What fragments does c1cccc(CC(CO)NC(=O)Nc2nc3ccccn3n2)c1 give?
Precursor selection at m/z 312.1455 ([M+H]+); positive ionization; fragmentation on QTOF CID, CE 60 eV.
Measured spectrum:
{78.0343, 0.053}
{91.0548, 0.474}
{93.0449, 0.231}
{94.0522, 0.099}
{108.0559, 0.078}
{115.0546, 0.046}
{117.0704, 0.066}
{118.0404, 0.128}
{119.0477, 0.093}
{120.0323, 0.033}
{135.0671, 1.000}
{161.0466, 0.718}
